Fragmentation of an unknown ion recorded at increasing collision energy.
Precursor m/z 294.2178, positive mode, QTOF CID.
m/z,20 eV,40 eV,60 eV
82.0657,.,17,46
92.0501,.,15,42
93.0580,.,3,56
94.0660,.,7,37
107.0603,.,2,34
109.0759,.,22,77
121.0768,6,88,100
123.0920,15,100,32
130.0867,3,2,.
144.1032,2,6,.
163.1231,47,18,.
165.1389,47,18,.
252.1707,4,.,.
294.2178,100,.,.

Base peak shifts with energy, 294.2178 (C16H28N3O2+) first, then 121.0768 (C7H9N2+) at the top of the ramp.
Ion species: [M+H]+. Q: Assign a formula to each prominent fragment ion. 165.1389 C10H17N2+; 163.1231 C10H15N2+; 123.0920 C7H11N2+; 121.0768 C7H9N2+; 109.0759 C6H9N2+; 107.0603 C6H7N2+; 94.0660 C6H8N+; 93.0580 C6H7N+. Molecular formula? C16H27N3O2. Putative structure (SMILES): COC1CC(CO)N(Cc2ccc(N(C)C(C)C)nc2)C1.
